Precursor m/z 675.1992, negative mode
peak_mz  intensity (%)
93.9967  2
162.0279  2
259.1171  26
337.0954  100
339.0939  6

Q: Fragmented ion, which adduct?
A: [2M-H]-
Q: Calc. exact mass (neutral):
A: 338.1024
Q: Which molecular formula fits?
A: C12H17F3N4O2S
Q: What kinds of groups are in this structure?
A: sulfonamide; trifluoromethyl
Q: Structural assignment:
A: CS(=O)(=O)NC1CCCC1CNc1ccc(C(F)(F)F)nn1
Q: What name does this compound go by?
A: N-[2-({[6-(trifluoromethyl)pyridazin-3-yl]amino}methyl)cyclopentyl]methanesulfonamide
Q: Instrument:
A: Bruker timsTOF Pro 2
Q: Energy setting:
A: stepped 20/40/60 eV
Q: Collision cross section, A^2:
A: 236.6
